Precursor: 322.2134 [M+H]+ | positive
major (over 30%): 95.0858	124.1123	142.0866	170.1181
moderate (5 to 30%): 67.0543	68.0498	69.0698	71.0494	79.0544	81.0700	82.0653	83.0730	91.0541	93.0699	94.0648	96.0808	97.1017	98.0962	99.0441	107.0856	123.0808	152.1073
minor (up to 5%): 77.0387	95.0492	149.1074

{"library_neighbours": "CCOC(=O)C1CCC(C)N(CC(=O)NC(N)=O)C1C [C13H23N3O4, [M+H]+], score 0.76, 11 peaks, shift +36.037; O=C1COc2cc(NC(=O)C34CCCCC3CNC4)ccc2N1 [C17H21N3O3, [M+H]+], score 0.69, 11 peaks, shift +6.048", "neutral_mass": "321.2052", "candidate_formulas": "C17H27N3O3 (+2.7 ppm), C15H29F2N3S (+3.4 ppm), C15H24FN7 (-5.0 ppm), C17H30ClF2N (+8.2 ppm); 15 CHNOPSFCl formulas within 10 ppm", "formula": "C17H27N3O3", "fragments": "170.1181 C9H16NO2+; 124.1123 C8H14N+; 95.0858 C7H11+", "smiles": "CC1CC(C(=O)O)CC(C)N1Cc1noc(C2CCCCC2)n1", "name": "1-[(5-cyclohexyl-1,2,4-oxadiazol-3-yl)methyl]-2,6-dimethylpiperidine-4-carboxylic acid", "instrument": "Bruker timsTOF Pro 2", "collision_energy": "60 eV", "ccs": "182.3"}
